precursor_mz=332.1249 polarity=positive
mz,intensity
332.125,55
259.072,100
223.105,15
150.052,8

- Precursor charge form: [M+H]+
- Neutral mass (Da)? 331.1177
- What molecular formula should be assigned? C11H20F3N3O3S
- Which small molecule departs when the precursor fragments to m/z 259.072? C3H7NO
- Which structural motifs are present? amide; tertiary amine; sulfonamide; pyrrolidine; trifluoromethyl
- Propose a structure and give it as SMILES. N1(CC(=O)NCC)CC(C(F)(F)F)C(S(=O)(=O)N(C)C)C1
- MS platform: Orbitrap ID-X
- Collision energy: NCE 20%
